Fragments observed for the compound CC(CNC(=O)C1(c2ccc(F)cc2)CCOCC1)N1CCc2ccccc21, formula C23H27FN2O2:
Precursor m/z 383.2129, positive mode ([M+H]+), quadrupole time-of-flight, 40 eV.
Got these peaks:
[86.060, 3%] C4H8NO+
[109.045, 29%] C7H6F+
[121.045, 5%] C8H6F+
[123.061, 12%] C8H8F+
[135.061, 15%] C9H8F+
[149.077, 31%] C10H10F+
[151.056, 11%] C9H8FO+
[151.092, 4%] C10H12F+
[160.112, 3%] C11H14N+
[161.077, 18%] C11H10F+
[179.087, 100%] C11H12FO+
[264.140, 56%] C15H19FNO2+
CCS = 193.1
